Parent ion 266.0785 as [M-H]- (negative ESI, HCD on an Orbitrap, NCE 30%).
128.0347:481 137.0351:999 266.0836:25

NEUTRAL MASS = 267.0855
FORMULA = C11H13N3O5
CLASS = Carboxylic acids and derivatives / Amino acids, peptides, and analogues
SMILES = NC(CCC(=O)Nc1ccc([N+](=O)[O-])cc1)C(=O)O
